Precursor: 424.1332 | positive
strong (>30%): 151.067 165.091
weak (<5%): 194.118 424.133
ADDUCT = [M+H]+
NEUTRAL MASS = 423.1264
CANDIDATE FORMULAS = C19H22FN3O5S (-1.2 ppm), C11H21ClF3N7O5 (+3.4 ppm), C11H22Cl2F3N9O (-4.1 ppm); 98 CHNOPSFCl formulas within 5 ppm
FORMULA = C19H22FN3O5S
PRECURSOR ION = C19H23FN3O5S+
FRAGMENTS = 165.091 C10H13O2+, 151.067 C8H8FN2+
GROUPS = amide, methoxy, aniline nitrogen, sulfonamide, benzene ring, aryl fluoride
SMILES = COc1ccc(CCNC(=O)CN2c3cc(F)ccc3N(C)S2(=O)=O)cc1OC
INSTRUMENT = Orbitrap ID-X
COLLISION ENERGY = NCE 20%
